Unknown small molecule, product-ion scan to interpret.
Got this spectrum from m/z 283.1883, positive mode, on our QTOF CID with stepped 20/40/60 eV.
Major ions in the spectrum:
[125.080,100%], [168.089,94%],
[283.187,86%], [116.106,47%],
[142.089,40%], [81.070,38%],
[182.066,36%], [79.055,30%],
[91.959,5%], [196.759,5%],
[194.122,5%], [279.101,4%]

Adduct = [M+H]+
Fragments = 182.066 C6H8N5O2+; 168.089 C6H10N5O+; 116.106 C6H14NO+; 81.070 C6H9+; 79.055 C6H7+
Formula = C12H22N6O2
Rdbe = 5
Smiles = CC1CCC(O)CN1C(=O)NCc1nnc(N(C)C)[nH]1
